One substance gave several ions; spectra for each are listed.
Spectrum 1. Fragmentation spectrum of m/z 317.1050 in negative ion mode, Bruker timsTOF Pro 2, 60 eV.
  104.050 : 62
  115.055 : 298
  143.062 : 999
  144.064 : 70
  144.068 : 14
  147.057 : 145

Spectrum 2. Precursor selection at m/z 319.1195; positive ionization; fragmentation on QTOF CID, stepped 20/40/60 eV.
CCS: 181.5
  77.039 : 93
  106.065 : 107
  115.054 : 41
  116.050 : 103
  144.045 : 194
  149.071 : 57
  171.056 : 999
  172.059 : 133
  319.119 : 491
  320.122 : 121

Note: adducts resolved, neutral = 318.1123 from 317.1050 as [M-H]-, 318.1122 from 319.1195 as [M+H]+.
{"formula": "C18H14N4O2", "fragments": "from the [M+H]+ precursor, 171.056 C10H7N2O+; 144.045 C9H6NO+; 116.050 C8H6N+; 106.065 C7H8N+; 77.039 C6H5+", "smiles": "c1(NC(=O)c2c[nH]nc2-c2ccccc2)ccc2c(c1)C(=O)NC2"}
